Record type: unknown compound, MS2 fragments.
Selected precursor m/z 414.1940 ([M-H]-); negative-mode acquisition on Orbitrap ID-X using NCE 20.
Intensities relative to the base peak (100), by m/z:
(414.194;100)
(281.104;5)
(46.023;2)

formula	C24H25N5O2
name	2-METHYL-1-{1-[5-(PYRIDIN-4-YL)-1H-PYRAZOLE-3-CARBONYL]PIPERIDINE-4-CARBONYL}-2,3-DIHYDRO-1H-INDOLE
smiles	CC1Cc2ccccc2N1C(=O)C1CCN(C(=O)c2cc(-c3ccncc3)n[nH]2)CC1
